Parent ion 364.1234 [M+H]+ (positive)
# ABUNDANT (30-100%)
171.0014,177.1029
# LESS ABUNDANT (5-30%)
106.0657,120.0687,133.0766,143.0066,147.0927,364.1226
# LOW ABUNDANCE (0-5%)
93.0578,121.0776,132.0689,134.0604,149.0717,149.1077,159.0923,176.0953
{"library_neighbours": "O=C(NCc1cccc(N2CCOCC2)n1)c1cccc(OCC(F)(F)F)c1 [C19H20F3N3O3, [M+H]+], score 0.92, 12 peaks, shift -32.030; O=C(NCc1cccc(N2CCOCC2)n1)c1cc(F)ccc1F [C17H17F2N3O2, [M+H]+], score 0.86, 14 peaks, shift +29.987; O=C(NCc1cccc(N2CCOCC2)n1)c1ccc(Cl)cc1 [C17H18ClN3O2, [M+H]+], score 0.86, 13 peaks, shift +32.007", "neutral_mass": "363.1150", "formula": "C18H19ClFN3O2", "fragments": "171.0014 C8H5ClFO+, 143.0066 C7H5ClF+, 134.0604 C8H8NO+, 120.0687 C7H8N2+", "rdbe": "10", "groups": "amide; benzene ring; pyridine; morpholine; aryl fluoride; aryl chloride", "smiles": "Cc1ccc(C(=O)NCc2cccc(N3CCOCC3)n2)c(F)c1Cl", "instrument": "Bruker timsTOF Pro 2", "collision_energy": "40 eV"}
